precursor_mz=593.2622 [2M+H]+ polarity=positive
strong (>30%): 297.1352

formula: C16H16N4O2
instrument: Bruker timsTOF Pro 2
collision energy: 40 eV
ccs: 230.1
